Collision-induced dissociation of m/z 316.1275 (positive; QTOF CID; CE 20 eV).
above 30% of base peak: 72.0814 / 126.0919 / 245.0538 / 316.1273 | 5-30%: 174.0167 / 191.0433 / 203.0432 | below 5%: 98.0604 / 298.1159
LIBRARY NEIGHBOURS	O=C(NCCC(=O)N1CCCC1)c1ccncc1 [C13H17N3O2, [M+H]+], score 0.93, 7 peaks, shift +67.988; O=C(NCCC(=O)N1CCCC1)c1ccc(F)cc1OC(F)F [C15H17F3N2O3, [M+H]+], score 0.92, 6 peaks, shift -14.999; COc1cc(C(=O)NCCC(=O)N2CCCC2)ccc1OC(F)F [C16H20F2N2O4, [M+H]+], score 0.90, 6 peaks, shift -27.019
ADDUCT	[M+H]+
CANDIDATE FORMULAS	C14H16F3N3O2 (+2.4 ppm), C11H18ClN7O2 (-2.6 ppm), C19H19ClFN (+3.9 ppm), C9H17N9O2S (-7.5 ppm), C12H24F2NO2PS (-9.9 ppm); 43 CHNOPSFCl formulas within 10 ppm
FORMULA	C14H16F3N3O2
FRAGMENTS	245.0538 C10H8F3N2O2+; 126.0919 C7H12NO+; 72.0814 C4H10N+
RDBE	7
SMILES	O=C(NCCC(=O)N1CCCC1)c1cnccc1C(F)(F)F
NAME	N-[3-oxo-3-(pyrrolidin-1-yl)propyl]-4-(trifluoromethyl)pyridine-3-carboxamide
